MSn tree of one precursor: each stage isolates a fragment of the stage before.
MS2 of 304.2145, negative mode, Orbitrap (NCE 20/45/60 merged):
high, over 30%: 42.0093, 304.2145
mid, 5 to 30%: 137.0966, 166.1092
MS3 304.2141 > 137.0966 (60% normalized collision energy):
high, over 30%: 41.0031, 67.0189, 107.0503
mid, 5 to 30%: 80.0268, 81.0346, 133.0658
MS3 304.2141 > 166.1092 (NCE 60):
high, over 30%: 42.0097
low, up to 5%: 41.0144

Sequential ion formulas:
C16H26N5O- -(C7H13N5)-> C9H13O-
C16H26N5O- -(C9H14O)-> C7H12N5-
adduct	[M-H]-
formula	C16H27N5O
smiles	CC1CCCCC1CC(=O)N1CCCC(Cc2nn[nH]n2)C1
